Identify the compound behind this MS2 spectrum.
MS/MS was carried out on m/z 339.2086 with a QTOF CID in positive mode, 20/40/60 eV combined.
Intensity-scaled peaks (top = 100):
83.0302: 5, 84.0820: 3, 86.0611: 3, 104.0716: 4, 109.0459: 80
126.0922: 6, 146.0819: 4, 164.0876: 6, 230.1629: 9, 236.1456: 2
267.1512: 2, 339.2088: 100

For [M+H]+ the neutral molecule weighs 339.2086 - 1.0073 = 338.2013.
10 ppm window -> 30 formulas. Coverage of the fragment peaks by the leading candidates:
C18H27FN2O3 +2.2 ppm, 98%
C16H24F2N6 -5.1 ppm, 90%
C11H24F2N8O2 +6.8 ppm, 31%
C23H27FO -9.7 ppm, 69%
Anyone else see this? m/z 104.0716 fits C4H10NO2+ from C18H27FN2O3 but nothing from C16H24F2N6.
The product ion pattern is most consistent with C18H27FN2O3 (mass error +2.2 ppm, RDBE 6).
Formulas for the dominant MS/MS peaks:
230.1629 C11H22N2O3+, loss of C7H6F
164.0876 C10H11FN+, loss of C8H17NO3
146.0819 C6H12NO3+, loss of C12H16FN
126.0922 C7H12NO+, loss of C11H16FNO2
109.0459 C7H6F+, loss of C11H22N2O3; fluorobenzyl
104.0716 C4H10NO2+, loss of C14H18FNO
86.0611 C4H8NO+, loss of C14H20FNO2
84.0820 C5H10N+, loss of C13H18FNO3
Bond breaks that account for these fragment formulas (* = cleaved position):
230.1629 *N1CC(COCC(=O)N(C)C)OC(C)(C)C1
146.0819 *OC(*)COCC(=O)N(C)C
109.0459 *Cc1ccc(F)cc1
104.0716 *OCC(=O)N(C)C
Result: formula C18H27FN2O3, SMILES CN(C)C(=O)COCC1CN(Cc2ccc(F)cc2)CC(C)(C)O1
